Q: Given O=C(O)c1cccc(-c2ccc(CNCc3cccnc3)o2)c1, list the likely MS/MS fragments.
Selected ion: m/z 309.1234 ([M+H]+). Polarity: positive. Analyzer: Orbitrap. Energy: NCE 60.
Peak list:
| m/z | rel. int. | ion |
|---|---|---|
| 67.0541 | 6 |  |
| 92.0494 | 7 | C6H6N+ |
| 93.0572 | 8 | C6H7N+ |
| 94.0650 | 100 | C6H8N+ |
| 117.0698 | 8 | C9H9+ |
| 128.0620 | 38 | C10H8+ |
| 129.0698 | 20 | C10H9+ |
| 145.0647 | 11 | C10H9O+ |
| 149.0233 | 6 |  |
| 155.0486 | 5 | C11H7O+ |
| 155.0605 | 10 |  |
| 157.0647 | 8 | C11H9O+ |
| 183.0441 | 7 | C12H7O2+ |
| 201.0546 | 79 | C12H9O3+ |
| 216.0658 | 30 | C12H10NO3+ |
